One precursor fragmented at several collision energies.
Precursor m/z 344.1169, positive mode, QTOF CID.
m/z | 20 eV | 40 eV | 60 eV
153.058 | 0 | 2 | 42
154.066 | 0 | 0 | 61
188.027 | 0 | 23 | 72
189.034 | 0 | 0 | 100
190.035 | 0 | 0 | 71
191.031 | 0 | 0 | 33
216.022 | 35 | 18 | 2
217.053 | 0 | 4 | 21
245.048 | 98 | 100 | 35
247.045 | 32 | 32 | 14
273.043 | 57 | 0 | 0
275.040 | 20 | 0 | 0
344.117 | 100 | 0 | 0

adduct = [M+H]+
fragments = 273.043 C14H10ClN2O2+, 245.048 C13H10ClN2O+, 217.053 C12H10ClN2+, 216.022 C12H7ClNO+, 188.027 C11H7ClN+, 154.066 C11H8N+, 153.058 C11H7N+
formula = C18H18ClN3O2
smiles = O=C(CNC(=O)c1cncc(-c2ccc(Cl)cc2)c1)NCC1CC1
